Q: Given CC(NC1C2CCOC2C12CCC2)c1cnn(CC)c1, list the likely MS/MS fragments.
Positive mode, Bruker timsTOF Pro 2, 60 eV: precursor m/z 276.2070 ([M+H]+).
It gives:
strong (>30%): 97.077 [C5H9N2+] 95.060 [C5H7N2+] 69.046 [C3H5N2+]
medium (5-30%): 123.092 [C7H11N2+] 109.066 [C7H9O+] 91.055 [C7H7+] 81.071 [C6H9+] 79.055 [C6H7+] 78.035 [C5H4N+] 77.040 [C6H5+] 68.050 [C4H6N+] 67.053 [C5H7+]
weak (<5%): 105.070 [C8H9+] 82.054 [C4H6N2+] 81.046 [C4H5N2+]
